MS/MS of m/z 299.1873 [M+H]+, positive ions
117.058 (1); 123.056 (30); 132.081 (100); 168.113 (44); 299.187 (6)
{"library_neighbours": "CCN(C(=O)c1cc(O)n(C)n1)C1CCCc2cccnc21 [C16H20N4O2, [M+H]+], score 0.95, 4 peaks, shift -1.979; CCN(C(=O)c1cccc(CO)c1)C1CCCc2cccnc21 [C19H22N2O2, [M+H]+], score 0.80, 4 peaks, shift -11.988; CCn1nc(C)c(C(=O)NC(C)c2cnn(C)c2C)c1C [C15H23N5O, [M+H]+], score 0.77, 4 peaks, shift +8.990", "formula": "C17H22N4O", "smiles": "CCN(C(=O)c1nn(C)cc1C)C1CCCc2cccnc21", "instrument": "Bruker timsTOF Pro 2", "collision_energy": "20 eV", "ccs": "170.6"}
